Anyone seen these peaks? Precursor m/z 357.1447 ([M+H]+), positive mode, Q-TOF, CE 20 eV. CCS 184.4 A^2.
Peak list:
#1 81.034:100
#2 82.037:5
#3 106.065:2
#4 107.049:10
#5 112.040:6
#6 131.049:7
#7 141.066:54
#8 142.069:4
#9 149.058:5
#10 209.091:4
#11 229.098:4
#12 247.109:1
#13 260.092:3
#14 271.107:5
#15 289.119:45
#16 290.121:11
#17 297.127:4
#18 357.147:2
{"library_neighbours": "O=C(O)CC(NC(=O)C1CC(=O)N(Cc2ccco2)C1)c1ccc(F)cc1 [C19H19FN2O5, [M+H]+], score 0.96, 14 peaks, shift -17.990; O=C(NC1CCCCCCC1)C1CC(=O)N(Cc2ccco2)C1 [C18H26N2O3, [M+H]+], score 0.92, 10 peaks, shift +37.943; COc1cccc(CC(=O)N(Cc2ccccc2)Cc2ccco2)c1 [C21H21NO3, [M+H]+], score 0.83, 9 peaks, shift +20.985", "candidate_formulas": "C19H20N2O5 (+0.6 ppm), C14H21ClF4N4 (-4.7 ppm), C17H17FN6O2 (-6.4 ppm); 83 CHNOPSFCl formulas within 10 ppm", "formula": "C19H20N2O5", "fragments": "289.119 C15H17N2O4+, 141.066 C6H9N2O2+, 81.034 C5H5O+", "smiles": "O=C(O)CC(NC(=O)C1CC(=O)N(Cc2ccco2)C1)c1ccccc1"}
